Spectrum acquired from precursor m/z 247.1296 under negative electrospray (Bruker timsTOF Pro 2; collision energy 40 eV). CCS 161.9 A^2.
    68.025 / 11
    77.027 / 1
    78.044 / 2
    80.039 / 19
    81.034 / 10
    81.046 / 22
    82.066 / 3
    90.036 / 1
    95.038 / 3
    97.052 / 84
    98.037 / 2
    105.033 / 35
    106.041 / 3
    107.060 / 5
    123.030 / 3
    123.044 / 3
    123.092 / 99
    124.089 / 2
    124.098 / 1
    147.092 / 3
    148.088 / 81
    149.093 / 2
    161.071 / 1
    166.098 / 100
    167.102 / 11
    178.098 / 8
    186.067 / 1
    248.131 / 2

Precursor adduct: [M-H]-. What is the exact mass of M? 248.1386. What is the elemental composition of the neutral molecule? C11H16N6O. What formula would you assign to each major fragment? 178.098 C9H12N3O-, 166.098 C8H12N3O-, 148.088 C8H10N3-, 123.092 C7H11N2-, 97.052 C3H5N4-, 81.046 C4H5N2-, 80.039 C4H4N2-, 68.025 C2H2N3-. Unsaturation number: 7. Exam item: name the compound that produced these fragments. 3-(2-methylpropyl)-N-[(4H-1,2,4-triazol-3-yl)methyl]-1H-pyrazole-5-carboxamide. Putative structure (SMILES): CC(C)Cc1cc(C(=O)NCc2nnc[nH]2)[nH]n1.
